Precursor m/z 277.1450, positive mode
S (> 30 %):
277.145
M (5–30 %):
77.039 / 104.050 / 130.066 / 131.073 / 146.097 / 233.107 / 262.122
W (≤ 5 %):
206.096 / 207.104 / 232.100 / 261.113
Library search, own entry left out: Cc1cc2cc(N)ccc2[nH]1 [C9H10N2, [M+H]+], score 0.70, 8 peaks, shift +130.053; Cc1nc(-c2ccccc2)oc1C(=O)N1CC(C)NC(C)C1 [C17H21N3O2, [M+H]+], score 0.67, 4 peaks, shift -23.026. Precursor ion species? [M+H-H2O]+. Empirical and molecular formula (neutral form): C17H18N4O. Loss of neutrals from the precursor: CH3 (a methyl radical) to 262.122. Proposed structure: CC(Nc1cccc(CO)c1)c1cn(-c2ccccc2)nn1. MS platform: Bruker timsTOF Pro 2. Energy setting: 20/40/60 eV combined. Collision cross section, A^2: 164.9.
